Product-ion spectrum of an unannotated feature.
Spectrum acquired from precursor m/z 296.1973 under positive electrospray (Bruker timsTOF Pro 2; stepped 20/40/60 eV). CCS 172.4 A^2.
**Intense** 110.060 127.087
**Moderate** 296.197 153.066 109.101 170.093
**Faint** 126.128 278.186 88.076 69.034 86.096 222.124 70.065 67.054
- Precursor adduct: [M+H]+
- Molecular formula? C15H25N3O3
- What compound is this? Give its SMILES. Cc1nc(CNC(=O)NC2CC(C)(C)OC2(C)C)oc1C
